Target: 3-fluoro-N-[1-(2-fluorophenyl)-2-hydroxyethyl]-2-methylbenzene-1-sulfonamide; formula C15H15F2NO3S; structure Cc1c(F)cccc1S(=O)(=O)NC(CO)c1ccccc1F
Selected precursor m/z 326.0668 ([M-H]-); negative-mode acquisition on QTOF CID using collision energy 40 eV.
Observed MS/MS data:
89.0398:16[C7H5-] 109.0458:100[C7H6F-] 173.0075:41[C7H6FO2S-]
Ion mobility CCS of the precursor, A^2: 165.0
